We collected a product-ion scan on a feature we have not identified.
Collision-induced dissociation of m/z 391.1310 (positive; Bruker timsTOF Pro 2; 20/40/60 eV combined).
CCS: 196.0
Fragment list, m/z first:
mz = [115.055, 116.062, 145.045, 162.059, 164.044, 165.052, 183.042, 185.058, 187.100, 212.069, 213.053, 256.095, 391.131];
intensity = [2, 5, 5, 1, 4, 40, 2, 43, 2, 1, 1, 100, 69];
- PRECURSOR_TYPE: [M+H]+
- What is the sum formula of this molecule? C17H21F3N2O3S
- Please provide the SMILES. O=C(NCCN1CCS(=O)(=O)CC1)C1(c2ccc(C(F)(F)F)cc2)CC1
- Best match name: N-[2-(1,1-dioxo-1lambda6-thiomorpholin-4-yl)ethyl]-1-[4-(trifluoromethyl)phenyl]cyclopropane-1-carboxamide
